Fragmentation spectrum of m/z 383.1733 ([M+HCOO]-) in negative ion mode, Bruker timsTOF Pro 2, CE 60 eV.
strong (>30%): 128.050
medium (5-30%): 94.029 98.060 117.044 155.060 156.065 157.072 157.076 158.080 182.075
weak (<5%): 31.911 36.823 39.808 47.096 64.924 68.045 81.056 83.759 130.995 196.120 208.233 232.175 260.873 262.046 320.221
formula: C19H22N4O2
smiles: c1ccnc2ccc(CNC(=O)NCc3c(CC)noc3CC)cc12
